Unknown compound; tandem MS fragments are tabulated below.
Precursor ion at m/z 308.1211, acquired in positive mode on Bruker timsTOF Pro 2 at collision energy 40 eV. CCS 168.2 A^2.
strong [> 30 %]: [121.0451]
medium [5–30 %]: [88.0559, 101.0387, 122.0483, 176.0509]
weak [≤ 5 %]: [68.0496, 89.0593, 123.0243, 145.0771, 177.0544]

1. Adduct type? [M+H]+
2. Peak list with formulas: 176.0509 C10H7FNO+; 145.0771 C6H10FN2O+; 88.0559 C4H7FN+
3. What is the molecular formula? C15H15F2N3O2
4. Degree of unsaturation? 9
5. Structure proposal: NC(=O)C1CC(F)CN1Cc1ncc(-c2ccccc2F)o1
